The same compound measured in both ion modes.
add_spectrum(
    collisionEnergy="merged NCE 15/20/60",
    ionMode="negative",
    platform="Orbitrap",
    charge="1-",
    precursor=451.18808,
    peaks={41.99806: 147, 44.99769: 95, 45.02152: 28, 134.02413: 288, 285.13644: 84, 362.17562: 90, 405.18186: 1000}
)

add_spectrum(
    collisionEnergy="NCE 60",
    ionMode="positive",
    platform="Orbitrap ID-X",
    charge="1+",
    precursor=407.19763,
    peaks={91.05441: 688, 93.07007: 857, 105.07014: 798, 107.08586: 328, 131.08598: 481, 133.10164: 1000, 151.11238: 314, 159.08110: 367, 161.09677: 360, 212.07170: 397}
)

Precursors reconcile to 406.1899 from 451.18808 as [M+HCOO]-, 406.1904 from 407.19763 as [M+H]+.
Formula	C24H26N2O4
Fragments	from the [M+H]+ precursor, 133.10164 C10H13+, 131.08598 C10H11+, 105.07014 C8H9+, 93.07007 C7H9+, 91.05441 C7H7+
Smiles	NC(=O)c1cccc(Oc2ccc(NC(=O)C34CC5CC(CC(O)(C5)C3)C4)cc2)c1
